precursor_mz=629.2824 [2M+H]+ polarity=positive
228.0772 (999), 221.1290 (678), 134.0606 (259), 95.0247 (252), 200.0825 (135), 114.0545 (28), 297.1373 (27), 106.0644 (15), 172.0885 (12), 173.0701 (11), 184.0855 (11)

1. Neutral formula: C16H18N4O3
2. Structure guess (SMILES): Cc1ccc(NC(=O)c2cnc[nH]2)cc1C(=O)N1CCOCC1
3. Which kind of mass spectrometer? Bruker timsTOF Pro 2
4. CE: 60 eV
5. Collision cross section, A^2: 253.7
